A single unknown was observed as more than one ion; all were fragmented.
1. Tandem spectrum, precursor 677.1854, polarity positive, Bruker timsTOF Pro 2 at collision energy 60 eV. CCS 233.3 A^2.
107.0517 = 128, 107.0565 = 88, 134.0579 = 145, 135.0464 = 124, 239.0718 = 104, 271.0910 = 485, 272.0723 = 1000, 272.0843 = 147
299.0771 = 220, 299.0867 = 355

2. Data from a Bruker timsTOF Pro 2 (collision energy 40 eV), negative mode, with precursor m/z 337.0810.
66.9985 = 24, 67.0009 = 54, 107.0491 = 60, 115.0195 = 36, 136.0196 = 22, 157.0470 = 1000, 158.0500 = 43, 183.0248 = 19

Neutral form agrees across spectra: 338.0891 from 677.1854 as [2M+H]+, 338.0883 from 337.0810 as [M-H]-.
Based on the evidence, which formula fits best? C16H13F3N2O3. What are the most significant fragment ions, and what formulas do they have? from the [2M+H]+ precursor, 272.0723 C15H11FNO3+. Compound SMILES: NC(=O)c1cc(NC(=O)Cc2cccc(OC(F)F)c2)ccc1F. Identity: 5-{2-[3-(difluoromethoxy)phenyl]acetamido}-2-fluorobenzamide.
